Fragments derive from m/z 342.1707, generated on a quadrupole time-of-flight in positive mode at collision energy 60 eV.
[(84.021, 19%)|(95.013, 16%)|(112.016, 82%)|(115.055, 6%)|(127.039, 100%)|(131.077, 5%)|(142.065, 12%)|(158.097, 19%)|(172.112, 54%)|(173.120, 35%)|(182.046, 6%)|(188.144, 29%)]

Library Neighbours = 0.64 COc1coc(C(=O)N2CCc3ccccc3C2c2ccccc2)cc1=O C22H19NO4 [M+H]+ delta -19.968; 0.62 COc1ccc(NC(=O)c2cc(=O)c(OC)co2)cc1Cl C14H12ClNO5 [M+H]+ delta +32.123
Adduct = [M+H]+
Candidate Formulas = C20H23NO4 (+2.1 ppm), C15H24ClN5O2 (+4.6 ppm), C10H21F6N5O (-4.7 ppm), C14H24N5O3P (+5.1 ppm), C15H21F2N5O2 (-8.5 ppm); 40 CHNOPSFCl formulas within 10 ppm
Formula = C20H23NO4
Smiles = COc1coc(C(=O)N2CCc3ccc(C(C)(C)C)cc3C2)cc1=O
